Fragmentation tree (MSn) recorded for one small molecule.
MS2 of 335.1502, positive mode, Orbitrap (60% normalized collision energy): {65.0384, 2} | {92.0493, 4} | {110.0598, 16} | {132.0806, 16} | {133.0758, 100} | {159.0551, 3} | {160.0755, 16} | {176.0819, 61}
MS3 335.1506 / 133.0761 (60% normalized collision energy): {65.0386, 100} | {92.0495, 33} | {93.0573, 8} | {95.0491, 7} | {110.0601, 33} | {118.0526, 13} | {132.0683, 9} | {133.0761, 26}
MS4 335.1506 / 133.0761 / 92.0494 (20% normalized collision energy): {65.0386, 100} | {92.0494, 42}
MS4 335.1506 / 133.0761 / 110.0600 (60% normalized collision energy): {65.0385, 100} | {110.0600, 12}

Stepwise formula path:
C19H19N4O2+, minus C11H10N2O2 gives C8H9N2+, minus C2H3N gives C6H6N+
{"adduct": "[M+H]+", "formula": "C19H18N4O2", "smiles": "Cc1ccc2ncc(C(=O)NC(C)c3ccc4c(c3)CC(=O)N4)n2c1"}
